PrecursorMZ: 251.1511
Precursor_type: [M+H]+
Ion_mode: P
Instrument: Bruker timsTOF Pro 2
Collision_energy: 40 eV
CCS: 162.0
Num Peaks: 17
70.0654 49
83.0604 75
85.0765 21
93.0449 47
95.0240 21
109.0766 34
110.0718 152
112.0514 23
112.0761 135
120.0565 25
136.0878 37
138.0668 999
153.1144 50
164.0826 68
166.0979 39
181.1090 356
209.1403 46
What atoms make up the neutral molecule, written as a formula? C12H18N4O2
Substructure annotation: amide, aniline nitrogen, piperazine
Compound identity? 1-[4-(6-ethoxypyrazin-2-yl)piperazin-1-yl]ethan-1-one
What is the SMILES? CCOc1cncc(N2CCN(C(C)=O)CC2)n1
